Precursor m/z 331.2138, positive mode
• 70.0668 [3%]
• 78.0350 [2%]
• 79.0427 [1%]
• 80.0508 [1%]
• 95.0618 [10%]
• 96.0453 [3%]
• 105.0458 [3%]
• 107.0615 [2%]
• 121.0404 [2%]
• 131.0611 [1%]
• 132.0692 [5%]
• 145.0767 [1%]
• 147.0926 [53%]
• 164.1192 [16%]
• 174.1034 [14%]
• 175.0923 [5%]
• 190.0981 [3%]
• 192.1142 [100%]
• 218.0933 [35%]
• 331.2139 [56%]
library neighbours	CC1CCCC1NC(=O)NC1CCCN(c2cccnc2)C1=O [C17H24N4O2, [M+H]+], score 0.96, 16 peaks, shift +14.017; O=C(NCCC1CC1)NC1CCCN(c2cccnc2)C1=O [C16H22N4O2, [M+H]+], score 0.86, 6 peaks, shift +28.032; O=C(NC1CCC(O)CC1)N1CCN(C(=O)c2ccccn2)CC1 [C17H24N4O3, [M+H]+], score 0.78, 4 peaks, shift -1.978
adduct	[M+H]+
neutral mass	330.2056
candidate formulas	C11H26N10S (+0.8 ppm), C18H26N4O2 (+2.9 ppm), C15H30ClF3N2 (+4.7 ppm), C23H26N2 (-9.3 ppm); 19 CHNOPSFCl formulas within 10 ppm
formula	C18H26N4O2
fragments	218.0933 C11H12N3O2+, 192.1142 C10H14N3O+, 174.1034 C10H12N3+, 164.1192 C9H14N3+, 147.0926 C9H11N2+
name	3-(3-methylcyclohexyl)-1-[2-oxo-1-(pyridin-3-yl)piperidin-3-yl]urea
smiles	c1(N2CCCC(NC(=O)NC3CCCC(C)C3)C2=O)cccnc1
instrument	Bruker timsTOF Pro 2
collision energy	20/40/60 eV combined
ccs	188.6
